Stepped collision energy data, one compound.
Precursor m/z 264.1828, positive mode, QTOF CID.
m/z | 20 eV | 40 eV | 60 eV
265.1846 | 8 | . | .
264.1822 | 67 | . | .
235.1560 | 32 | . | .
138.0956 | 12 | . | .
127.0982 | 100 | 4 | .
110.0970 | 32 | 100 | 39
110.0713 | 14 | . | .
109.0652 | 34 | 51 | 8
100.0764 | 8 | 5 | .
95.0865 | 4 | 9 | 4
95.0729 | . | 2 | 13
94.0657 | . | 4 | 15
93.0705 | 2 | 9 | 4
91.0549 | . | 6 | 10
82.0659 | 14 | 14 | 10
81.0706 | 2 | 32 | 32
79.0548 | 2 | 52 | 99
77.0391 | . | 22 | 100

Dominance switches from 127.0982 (C5H11N4+) to 77.0391 (C6H5+) across the collision energy range.
adduct	[M+H]+
fragments	235.1560 C12H19N4O+; 127.0982 C5H11N4+; 110.0970 C7H12N+; 109.0652 C7H9O+; 95.0729 C6H9N+; 94.0657 C6H8N+; 91.0549 C7H7+; 82.0659 C5H8N+
formula	C13H21N5O
smiles	CCn1cc(CNC(=O)C2NCC23CCCC3)nn1
